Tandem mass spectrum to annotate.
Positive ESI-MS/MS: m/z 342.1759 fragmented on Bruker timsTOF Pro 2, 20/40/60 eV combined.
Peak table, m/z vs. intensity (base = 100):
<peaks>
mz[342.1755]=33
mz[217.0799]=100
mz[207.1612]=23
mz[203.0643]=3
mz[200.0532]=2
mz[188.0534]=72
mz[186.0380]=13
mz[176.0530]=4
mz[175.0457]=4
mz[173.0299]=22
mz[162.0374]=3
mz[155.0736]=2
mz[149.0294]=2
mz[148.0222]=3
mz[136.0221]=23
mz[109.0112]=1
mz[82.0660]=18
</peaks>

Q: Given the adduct [M+H]+, what is the neutral mass? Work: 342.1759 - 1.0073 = 341.1686 Da.
Got 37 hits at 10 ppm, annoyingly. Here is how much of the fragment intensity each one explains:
C15H24FN5OS +0.2 ppm, 89%
C12H22F3N5O3 +3.4 ppm, 76%
C18H23N5S +3.5 ppm, 94%
Preferred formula C18H23N5S -- +3.5 ppm, RDBE 10, strongest fragment support.
Sub-formulas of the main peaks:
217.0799 C12H13N2S+, loss of C6H11N3
207.1612 C11H19N4+, loss of C7H5NS
188.0534 C11H10NS+, loss of C7H14N4
186.0380 C11H8NS+, loss of C7H16N4
176.0530 C10H10NS+, loss of C8H14N4
175.0457 C10H9NS+, loss of C8H15N4
173.0299 C10H7NS+, loss of C8H17N4
136.0221 C7H6NS+, loss of C11H18N4
82.0660 C5H8N+, loss of C13H16N4S
Structural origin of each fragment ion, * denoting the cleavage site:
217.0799 *CN1CCCC1c1nc2ccccc2s1
207.1612 *C1CCCN1Cc1ncnn1CC(C)C
188.0534 *CCCC(*)c1nc2ccccc2s1
186.0380 *CCCC(*)c1nc2ccccc2s1
Verdict: 2-(1-{[1-(2-methylpropyl)-1H-1,2,4-triazol-5-yl]methyl}pyrrolidin-2-yl)-1,3-benzothiazole, formula C18H23N5S, SMILES CC(C)Cn1ncnc1CN1CCCC1c1nc2ccccc2s1.
